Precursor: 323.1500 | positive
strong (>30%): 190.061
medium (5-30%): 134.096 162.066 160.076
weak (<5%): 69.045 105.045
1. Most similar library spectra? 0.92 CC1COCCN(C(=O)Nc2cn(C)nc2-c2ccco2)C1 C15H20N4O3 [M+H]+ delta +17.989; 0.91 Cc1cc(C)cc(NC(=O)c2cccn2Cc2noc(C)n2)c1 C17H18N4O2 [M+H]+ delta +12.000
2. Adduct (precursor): [M+H]+
3. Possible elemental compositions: C10H19F5N4O2 (-0.3 ppm), C18H18N4O2 (-0.8 ppm), C11H18N10S (-2.9 ppm), C13H21F3N4S (-3.7 ppm); 20 CHNOPSFCl formulas within 5 ppm
4. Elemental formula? C18H18N4O2
5. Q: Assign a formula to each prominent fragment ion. 190.061 C9H8N3O2+, 162.066 C8H8N3O+, 134.096 C9H12N+
6. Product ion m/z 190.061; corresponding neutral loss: C9H11N
7. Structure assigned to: 2-METHYL-1-{1-[(5-METHYL-1,2,4-OXADIAZOL-3-YL)METHYL]-1H-PYRROLE-2-CARBONYL}-2,3-DIHYDRO-1H-INDOLE
8. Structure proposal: Cc1nc(Cn2cccc2C(=O)N2c3ccccc3CC2C)no1
9. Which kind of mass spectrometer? Orbitrap ID-X
10. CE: 20% (normalized)
